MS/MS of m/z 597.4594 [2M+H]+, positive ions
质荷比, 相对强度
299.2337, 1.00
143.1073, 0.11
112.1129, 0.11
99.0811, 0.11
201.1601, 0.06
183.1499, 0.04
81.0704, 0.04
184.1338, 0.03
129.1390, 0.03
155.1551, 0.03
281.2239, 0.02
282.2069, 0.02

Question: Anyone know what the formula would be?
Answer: C16H30N2O3
Question: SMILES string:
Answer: C1(C(C)N)CCCN(C(=O)C(C)OCC2CCCCO2)C1
Question: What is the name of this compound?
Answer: 1-[3-(1-aminoethyl)piperidin-1-yl]-2-[(oxan-2-yl)methoxy]propan-1-one
Question: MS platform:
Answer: Bruker timsTOF Pro 2
Question: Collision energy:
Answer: 60 eV
Question: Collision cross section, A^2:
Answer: 248.8
